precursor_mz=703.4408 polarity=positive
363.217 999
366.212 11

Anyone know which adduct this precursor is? [2M+Na]+
Q: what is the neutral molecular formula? C20H28N4O
Precursor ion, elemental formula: C40H56N8NaO2+
Which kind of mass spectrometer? Bruker timsTOF Pro 2
Which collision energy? 20 eV
Collision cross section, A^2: 259.3
